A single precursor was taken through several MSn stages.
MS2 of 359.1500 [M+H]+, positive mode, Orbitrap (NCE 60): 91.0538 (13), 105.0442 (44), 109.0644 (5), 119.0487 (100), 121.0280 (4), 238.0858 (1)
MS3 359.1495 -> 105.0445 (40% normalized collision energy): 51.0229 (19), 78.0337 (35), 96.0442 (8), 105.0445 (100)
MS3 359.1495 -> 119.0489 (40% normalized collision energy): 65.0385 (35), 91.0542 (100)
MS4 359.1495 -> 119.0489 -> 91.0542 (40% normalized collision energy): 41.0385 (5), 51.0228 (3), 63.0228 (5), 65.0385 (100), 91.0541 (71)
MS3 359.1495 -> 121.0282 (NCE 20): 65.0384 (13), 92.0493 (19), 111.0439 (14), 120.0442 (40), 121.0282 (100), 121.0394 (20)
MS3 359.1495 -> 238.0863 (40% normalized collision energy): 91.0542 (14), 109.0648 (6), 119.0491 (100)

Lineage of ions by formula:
C21H19N4O2+ -(C15H14N2O2)-> C6H5N2+
C21H19N4O2+ -(C13H12N4O)-> C8H7O+ -(CO)-> C7H7+
C21H19N4O2+ -(C6H7N3)-> C15H12NO2+
- What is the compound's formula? C21H18N4O2
- Resolved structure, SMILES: Cc1cccc(C(=O)Nc2ccc(C(=O)NN=Cc3cccnc3)cc2)c1
- Title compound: 3-methyl-N-(4-{[2-(3-pyridinylmethylene)hydrazino]carbonyl}phenyl)benzamide
